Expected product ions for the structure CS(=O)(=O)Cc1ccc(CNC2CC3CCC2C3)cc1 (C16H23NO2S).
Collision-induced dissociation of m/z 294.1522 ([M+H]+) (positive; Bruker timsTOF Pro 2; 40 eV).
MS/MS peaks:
	m/z=104.063 intensity=999
	m/z=95.086 intensity=144
	m/z=119.050 intensity=131
	m/z=183.048 intensity=107
	m/z=91.055 intensity=72
	m/z=103.055 intensity=42
	m/z=78.047 intensity=40
	m/z=67.055 intensity=23
	m/z=120.081 intensity=22
Collision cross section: 174.5
